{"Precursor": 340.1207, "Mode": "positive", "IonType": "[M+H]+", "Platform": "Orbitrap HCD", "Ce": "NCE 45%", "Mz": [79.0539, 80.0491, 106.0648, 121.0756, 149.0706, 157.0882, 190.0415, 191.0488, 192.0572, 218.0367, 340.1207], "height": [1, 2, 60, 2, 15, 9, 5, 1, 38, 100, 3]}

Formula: C19H18ClN3O
Smiles: CC(NC(=O)c1cc(-c2ccc(Cl)cc2)cn1C)c1cccnc1
Name: 4-(4-CHLOROPHENYL)-1-METHYL-N-[1-(PYRIDIN-3-YL)ETHYL]-1H-PYRROLE-2-CARBOXAMIDE
